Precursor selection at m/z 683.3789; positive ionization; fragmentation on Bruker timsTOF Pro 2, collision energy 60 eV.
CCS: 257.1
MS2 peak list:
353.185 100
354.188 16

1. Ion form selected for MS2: [2M+Na]+
2. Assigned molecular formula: C19H26N2O3
3. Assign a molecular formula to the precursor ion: C38H52N4NaO6+
